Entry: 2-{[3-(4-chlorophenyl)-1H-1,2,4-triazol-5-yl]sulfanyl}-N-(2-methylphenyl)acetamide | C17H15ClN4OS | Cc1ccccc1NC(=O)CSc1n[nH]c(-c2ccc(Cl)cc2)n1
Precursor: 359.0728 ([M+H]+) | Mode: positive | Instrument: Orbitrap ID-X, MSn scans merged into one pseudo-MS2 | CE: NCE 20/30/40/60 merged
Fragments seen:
251.9994	100 <C10H7ClN3OS+>
224.0045	83 <C9H7ClN3S+>
138.0104	53
212.0044	39 <C8H7ClN3S+>
359.0726	33 <C17H16ClN4OS+>
137.0026	26
75.0229	15 <C6H3+>
165.0213	14
57.9871	13 <C2H2S+>
242.0152	13
87.0010	12
71.9901	12 <C2H2NS+>
